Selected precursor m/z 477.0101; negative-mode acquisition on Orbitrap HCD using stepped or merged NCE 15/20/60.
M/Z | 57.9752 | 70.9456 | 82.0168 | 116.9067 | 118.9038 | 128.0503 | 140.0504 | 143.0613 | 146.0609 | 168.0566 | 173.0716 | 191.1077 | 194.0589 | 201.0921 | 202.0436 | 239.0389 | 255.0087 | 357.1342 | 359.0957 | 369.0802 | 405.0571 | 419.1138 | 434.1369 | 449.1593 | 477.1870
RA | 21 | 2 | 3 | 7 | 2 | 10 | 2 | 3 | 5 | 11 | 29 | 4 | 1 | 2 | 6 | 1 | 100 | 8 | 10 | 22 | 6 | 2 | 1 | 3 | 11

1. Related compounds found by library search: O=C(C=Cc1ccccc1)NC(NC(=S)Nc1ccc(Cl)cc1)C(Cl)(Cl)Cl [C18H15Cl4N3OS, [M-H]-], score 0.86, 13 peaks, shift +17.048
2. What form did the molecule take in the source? [M-H]-
3. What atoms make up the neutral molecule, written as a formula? C21H17Cl3N4OS
4. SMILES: O=C(C=Cc1ccccc1)NC(NC(=S)Nc1cccc2cccnc12)C(Cl)(Cl)Cl
5. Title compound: salubrinal
